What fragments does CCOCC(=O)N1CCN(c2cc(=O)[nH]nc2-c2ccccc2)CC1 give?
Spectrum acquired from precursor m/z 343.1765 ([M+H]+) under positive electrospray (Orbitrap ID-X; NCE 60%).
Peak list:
medium, 5-30%: 44.0492 [C2H6N+] / 56.0492 [C3H6N+] / 82.0646 [C5H8N+] / 212.0815 [C12H10N3O+] / 226.0979 [C13H12N3O+]
tall, >30%: 58.0648 [C3H8N+] / 59.0488 [C3H7O+] / 70.0647 [C4H8N+] / 72.0804 [C4H10N+] / 98.0834 [C5H10N2+] / 121.0280 / 199.0736 [C11H9N3O+] / 214.0973 [C12H12N3O+] / 257.1392 [C14H17N4O+]
